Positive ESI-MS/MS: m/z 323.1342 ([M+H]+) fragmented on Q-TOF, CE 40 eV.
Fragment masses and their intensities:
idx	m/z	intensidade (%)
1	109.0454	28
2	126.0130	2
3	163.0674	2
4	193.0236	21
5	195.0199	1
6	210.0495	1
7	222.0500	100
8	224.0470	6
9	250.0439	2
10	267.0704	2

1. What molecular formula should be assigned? C15H19FN4OS
2. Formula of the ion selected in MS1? C15H20FN4OS+
3. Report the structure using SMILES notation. CC(C)(C)NC(=O)CNc1nnc(Cc2ccc(F)cc2)s1
